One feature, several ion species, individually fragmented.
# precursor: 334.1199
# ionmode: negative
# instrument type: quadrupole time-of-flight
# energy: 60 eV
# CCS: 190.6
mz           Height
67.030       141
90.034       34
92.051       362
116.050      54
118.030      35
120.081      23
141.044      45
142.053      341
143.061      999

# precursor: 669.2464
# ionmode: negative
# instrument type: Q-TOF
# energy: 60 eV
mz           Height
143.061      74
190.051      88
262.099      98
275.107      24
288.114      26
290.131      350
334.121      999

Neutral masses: 335.1272 from 334.1199 as [M-H]-, 335.1268 from 669.2464 as [2M-H]-.
FORMULA: C19H17N3O3
FRAGMENTS: from the [M-H]- precursor, 143.061 C9H7N2-; 142.053 C9H6N2-; 116.050 C8H6N-; 92.051 C6H6N-; 67.030 C3H3N2-
SMILES: O=C(O)CCc1ccc(NC(=O)c2ccc(-n3ccnc3)cc2)cc1
NAME: 3-{4-[4-(1H-imidazol-1-yl)benzamido]phenyl}propanoic acid
